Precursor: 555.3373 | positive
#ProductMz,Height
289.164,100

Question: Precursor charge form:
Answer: [2M+Na]+
Question: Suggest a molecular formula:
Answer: C13H22N4O2
Question: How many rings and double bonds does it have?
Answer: 5
Question: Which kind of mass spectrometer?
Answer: Bruker timsTOF Pro 2
Question: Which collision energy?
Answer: 20 eV
Question: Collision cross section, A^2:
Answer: 228.4
